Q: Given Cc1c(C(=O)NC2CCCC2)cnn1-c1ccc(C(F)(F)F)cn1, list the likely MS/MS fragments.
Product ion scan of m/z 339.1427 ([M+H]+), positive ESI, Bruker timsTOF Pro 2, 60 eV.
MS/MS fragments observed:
pic 126.016 / 12
pic 146.022 / 100
pic 164.033 / 9
pic 185.046 / 23
pic 187.049 / 14
pic 199.050 / 10
pic 213.028 / 6
pic 254.055 / 16
